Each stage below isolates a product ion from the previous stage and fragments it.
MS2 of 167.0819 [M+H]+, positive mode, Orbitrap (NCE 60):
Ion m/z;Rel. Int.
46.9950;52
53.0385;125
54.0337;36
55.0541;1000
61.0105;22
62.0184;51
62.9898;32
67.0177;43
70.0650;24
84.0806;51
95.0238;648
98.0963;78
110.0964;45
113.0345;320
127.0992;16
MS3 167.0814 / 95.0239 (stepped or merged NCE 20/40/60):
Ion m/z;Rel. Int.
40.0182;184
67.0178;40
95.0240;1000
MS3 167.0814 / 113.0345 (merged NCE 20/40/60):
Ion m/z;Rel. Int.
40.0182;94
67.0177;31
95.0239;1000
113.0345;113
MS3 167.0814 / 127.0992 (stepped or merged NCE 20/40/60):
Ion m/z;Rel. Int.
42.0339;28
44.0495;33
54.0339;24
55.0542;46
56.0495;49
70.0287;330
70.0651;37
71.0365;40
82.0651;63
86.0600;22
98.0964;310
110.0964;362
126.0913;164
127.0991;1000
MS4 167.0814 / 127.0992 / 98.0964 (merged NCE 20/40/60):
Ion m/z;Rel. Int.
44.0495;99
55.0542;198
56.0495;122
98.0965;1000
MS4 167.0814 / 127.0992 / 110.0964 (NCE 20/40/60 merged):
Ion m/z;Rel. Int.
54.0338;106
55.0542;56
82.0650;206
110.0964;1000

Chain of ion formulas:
C8H11N2O2+, minus C4H8O gives C4H3N2O+
C8H11N2O2+, minus C4H6 gives C4H5N2O2+
formula: C8H10N2O2
smiles: O=C(O)c1ccnn1CC1CC1
name: 1-(cyclopropylmethyl)-1H-pyrazole-5-carboxylic acid
